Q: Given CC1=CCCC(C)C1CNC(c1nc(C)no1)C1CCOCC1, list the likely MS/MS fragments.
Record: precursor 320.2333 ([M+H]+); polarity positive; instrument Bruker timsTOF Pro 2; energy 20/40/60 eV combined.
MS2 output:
above 30% of base peak at m/z 128.107 [C7H14NO+] 236.202 [C15H26NO+].
5-30% at m/z 81.071 [C6H9+] 97.065 [C6H9O+] 320.234 [C18H30N3O2+].
below 5% at m/z 79.055 [C6H7+] 82.067 [C5H8N+] 99.081 [C6H11O+] 123.117 [C9H15+].
CCS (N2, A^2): 177.5
